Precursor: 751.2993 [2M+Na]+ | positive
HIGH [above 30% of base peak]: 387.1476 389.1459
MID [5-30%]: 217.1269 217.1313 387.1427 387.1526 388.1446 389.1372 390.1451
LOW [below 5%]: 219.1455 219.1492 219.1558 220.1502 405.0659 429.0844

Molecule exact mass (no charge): 364.1554. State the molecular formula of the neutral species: C19H25ClN2O3. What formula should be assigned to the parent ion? C38H50Cl2N4NaO6+. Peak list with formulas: 219.1492 C13H19N2O+, 217.1313 C11H18N2NaO+. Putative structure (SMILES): C1CC(C(=O)N2CCCCC2)CCN1C(=O)COc1ccc(Cl)cc1. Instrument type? Bruker timsTOF Pro 2. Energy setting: 60 eV. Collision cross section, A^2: 253.3.
